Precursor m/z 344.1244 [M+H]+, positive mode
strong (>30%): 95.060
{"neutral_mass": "343.1168", "formula": "C17H17N3O5", "fragments": "95.060 C5H7N2+", "smiles": "o1nc(C(=O)OCc2cnn(C)c2)cc1-c1cc(OC)ccc1OC", "instrument": "Bruker timsTOF Pro 2", "collision_energy": "stepped 20/40/60 eV", "ccs": "195.9"}
